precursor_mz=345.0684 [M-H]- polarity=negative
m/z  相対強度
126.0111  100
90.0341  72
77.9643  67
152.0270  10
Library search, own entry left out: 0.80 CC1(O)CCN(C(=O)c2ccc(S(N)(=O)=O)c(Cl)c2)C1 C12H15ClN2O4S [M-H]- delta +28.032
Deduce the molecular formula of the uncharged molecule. C14H19ClN2O4S
Write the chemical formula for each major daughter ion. 152.0270 C8H7ClN-, 126.0111 C6H5ClN-, 77.9643 NO2S-
Annotation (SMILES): c1cc(S(N)(=O)=O)c(Cl)cc1C(=O)NC1CCOC(C)(C)C1
MS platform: Bruker timsTOF Pro 2
CE: 60 eV
CCS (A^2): 198.6
